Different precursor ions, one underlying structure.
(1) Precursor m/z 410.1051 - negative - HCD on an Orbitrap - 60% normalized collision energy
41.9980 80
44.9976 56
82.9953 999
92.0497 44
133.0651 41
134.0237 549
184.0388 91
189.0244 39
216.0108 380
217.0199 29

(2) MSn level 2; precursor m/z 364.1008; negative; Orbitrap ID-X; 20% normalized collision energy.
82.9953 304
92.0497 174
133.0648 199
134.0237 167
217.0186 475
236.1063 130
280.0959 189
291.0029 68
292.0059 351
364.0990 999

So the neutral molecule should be 365.1069 from 410.1051 as [M+HCOO]-; 365.1081 from 364.1008 as [M-H]-.
- Which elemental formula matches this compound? C21H19NO3S
- Fragment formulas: from the [M-H]- precursor, 280.0959 C17H14NO3-; 134.0237 C7H4NO2-; 133.0648 C9H9O-; 92.0497 C6H6N-; 82.9953 C4H3S-
- Give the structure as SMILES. Cc1ccc(C(=O)COc2cccc(NC(=O)c3cccs3)c2)cc1C
